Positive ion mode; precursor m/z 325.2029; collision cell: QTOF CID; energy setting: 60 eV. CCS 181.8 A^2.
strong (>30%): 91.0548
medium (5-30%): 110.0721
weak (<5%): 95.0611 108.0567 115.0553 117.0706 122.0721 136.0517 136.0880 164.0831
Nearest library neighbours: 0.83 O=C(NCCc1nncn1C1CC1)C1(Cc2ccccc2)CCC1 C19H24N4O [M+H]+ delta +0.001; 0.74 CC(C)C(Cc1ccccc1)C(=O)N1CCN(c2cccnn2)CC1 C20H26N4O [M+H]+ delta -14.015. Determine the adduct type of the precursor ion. [M+H]+. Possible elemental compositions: C16H33FOS2 (-0.2 ppm), C16H25FN4O2 (-1.6 ppm), C19H24N4O (+1.9 ppm), C13H26F2N4O3 (-5.2 ppm), C17H34Cl2O (-9.4 ppm); 24 CHNOPSFCl formulas within 10 ppm. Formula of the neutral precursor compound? C19H24N4O. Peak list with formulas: 110.0721 C5H8N3+; 108.0567 C5H6N3+; 95.0611 C5H7N2+; 91.0548 C7H7+. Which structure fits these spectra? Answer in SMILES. Cn1cc(N2CCC(NC3CCCC3c3ccccc3)C2=O)cn1.
